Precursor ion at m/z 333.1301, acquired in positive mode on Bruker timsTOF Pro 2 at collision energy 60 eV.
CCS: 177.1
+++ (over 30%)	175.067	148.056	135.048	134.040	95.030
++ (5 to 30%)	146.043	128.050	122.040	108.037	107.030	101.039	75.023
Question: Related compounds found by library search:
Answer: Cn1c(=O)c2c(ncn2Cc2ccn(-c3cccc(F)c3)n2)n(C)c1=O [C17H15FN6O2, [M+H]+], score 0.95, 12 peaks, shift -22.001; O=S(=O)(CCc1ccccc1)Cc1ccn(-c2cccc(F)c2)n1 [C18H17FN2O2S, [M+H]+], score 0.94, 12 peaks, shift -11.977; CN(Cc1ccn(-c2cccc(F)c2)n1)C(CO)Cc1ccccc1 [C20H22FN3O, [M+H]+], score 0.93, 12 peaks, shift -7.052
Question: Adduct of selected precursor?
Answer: [M+H]+
Question: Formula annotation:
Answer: C15H17FN6S
Question: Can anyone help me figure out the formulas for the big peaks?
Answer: 175.067 C10H8FN2+, 128.050 C9H6N+, 95.030 C6H4F+, 75.023 C6H3+
Question: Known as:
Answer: 5-({[1-(3-fluorophenyl)-1H-pyrazol-3-yl]methyl}sulfanyl)-4-(propan-2-yl)-4H-1,2,4-triazol-3-amine
Question: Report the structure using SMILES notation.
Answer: CC(C)n1c(N)nnc1SCc1ccn(-c2cccc(F)c2)n1
